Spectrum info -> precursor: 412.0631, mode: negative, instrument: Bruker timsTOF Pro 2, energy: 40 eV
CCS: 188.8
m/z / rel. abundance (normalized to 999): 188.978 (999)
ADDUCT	[M+HCOO]-
NEUTRAL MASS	367.0645
FORMULA	C17H18ClNO4S
FRAGMENTS	188.978 C7H6ClO2S-
SMILES	COc1ccccc1CCNC(=O)c1cc(S(C)(=O)=O)ccc1Cl
NAME	2-chloro-5-methanesulfonyl-N-[2-(2-methoxyphenyl)ethyl]benzamide
